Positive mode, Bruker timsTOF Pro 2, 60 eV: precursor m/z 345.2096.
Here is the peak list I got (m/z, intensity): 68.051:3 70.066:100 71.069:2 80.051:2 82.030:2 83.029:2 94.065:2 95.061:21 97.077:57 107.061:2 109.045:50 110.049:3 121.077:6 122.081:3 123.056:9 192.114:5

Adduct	[M+H]+
Formula	C19H25FN4O
Smiles	Cn1nccc1CC1CCCN1C(=O)NC(C)Cc1ccccc1F
